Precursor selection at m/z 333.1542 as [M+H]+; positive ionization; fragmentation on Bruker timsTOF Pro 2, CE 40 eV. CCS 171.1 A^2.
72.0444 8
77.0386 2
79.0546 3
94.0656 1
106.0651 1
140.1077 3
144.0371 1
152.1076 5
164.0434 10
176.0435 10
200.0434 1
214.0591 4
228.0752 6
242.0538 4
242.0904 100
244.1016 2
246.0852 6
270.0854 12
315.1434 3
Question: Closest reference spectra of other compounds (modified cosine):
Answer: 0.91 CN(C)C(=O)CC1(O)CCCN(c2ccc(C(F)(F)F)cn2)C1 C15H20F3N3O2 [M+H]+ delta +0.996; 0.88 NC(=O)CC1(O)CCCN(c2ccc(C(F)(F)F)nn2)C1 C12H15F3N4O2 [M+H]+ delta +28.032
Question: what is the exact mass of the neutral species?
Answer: 332.1460
Question: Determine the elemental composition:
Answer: C14H19F3N4O2
Question: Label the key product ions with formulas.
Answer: 270.0854 C12H11F3N3O+, 246.0852 C10H11F3N3O+, 242.0904 C11H11F3N3+, 242.0538 C10H7F3N3O+, 228.0752 C10H9F3N3+, 176.0435 C6H5F3N3+, 164.0434 C5H5F3N3+, 72.0444 C3H6NO+
Question: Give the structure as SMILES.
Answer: CN(C)C(=O)CC1(O)CCCN(c2ccc(C(F)(F)F)nn2)C1
